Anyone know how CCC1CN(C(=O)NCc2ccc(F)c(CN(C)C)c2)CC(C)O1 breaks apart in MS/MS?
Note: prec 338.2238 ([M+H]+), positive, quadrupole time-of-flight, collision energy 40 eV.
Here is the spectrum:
s (over 30%) | 84.0448 / 123.0609 / 128.1074 / 156.1027 / 164.0513
m (5 to 30%) | 86.0603 / 110.0968 / 209.1086
